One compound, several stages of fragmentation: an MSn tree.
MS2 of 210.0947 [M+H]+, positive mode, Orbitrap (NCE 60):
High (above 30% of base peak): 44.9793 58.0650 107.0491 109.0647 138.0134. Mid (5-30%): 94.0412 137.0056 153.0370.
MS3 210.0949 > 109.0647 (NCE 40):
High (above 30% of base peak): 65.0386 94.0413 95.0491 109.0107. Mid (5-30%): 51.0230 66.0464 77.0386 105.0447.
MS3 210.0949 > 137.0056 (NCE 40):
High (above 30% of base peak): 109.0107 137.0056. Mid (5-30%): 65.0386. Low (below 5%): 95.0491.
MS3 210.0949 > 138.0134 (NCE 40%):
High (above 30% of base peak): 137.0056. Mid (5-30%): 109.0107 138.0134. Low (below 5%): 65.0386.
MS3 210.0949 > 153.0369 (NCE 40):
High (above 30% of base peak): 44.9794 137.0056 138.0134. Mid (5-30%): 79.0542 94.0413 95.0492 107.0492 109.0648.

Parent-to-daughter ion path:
C11H16NOS+ -(C4H7NS)-> C7H9O+
C11H16NOS+ -(C4H11N)-> C7H5OS+
C11H16NOS+ -(C4H10N)-> C7H6OS+
C11H16NOS+ -(C3H7N)-> C8H9OS+
FORMULA: C11H15NOS
SMILES: COc1ccc2c(c1)CN(C)CCS2
